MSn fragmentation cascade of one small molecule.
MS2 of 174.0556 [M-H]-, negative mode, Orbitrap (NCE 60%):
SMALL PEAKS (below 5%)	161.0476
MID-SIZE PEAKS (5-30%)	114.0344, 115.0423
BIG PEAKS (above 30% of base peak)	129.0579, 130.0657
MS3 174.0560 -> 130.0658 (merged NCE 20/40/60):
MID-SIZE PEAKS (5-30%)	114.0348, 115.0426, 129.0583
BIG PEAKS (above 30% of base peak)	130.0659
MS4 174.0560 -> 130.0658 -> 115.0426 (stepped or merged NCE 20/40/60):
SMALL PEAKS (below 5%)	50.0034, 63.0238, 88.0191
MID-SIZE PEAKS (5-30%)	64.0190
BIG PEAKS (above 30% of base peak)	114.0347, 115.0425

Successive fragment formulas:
C10H8NO2- -(CO2)-> C9H8N- -(CH3)-> C8H5N-
- Proposed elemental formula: C10H9NO2
- Chemical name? 6-Methyl-1H-indole-2-carboxylic acid
- Any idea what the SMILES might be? Cc1ccc2cc(C(=O)O)[nH]c2c1
